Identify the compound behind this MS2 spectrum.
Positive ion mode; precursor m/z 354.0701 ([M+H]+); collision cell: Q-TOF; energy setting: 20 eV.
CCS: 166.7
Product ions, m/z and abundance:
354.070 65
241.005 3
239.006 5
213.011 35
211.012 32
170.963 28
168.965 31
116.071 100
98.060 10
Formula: C16H20BrNO3
Groups: carboxylic acid, amide, benzene ring, pyrrolidine, aryl bromide
Smiles: CCC(Cc1ccccc1Br)C(=O)N1CCC(C(=O)O)C1
